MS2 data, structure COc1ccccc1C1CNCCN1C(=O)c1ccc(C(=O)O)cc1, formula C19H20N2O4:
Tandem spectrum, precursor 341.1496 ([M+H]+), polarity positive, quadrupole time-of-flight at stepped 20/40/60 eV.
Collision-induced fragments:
+++ (over 30%): 192.0665, 149.0237
++ (5 to 30%): 341.1499, 150.0919, 121.0288
CCS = 186.1
